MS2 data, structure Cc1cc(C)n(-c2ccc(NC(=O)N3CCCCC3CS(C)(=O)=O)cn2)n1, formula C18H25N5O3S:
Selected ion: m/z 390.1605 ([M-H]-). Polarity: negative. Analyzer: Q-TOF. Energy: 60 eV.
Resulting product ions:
Product m/z | Abund
63.9635 | 8
78.9863 | 16
107.0492 | 11
131.0484 | 9
132.0566 | 21
146.0717 | 15
172.0752 | 100
187.0989 | 60
